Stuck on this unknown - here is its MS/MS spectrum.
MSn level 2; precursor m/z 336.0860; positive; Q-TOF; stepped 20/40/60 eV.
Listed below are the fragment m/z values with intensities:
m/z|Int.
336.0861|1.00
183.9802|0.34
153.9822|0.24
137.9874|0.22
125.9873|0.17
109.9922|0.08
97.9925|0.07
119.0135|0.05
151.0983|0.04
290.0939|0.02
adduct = [M+H]+
formula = C14H14ClN5O3
smiles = c1([N+](=O)[O-])ccc(C(=O)N2CCC(c3nnc[nH]3)CC2)cc1Cl
